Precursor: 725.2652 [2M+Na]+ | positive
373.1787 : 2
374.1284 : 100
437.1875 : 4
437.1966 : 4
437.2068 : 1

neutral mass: 351.1383
formula: C20H18FN3O2
instrument: Bruker timsTOF Pro 2
collision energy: 20 eV
ccs: 258.8
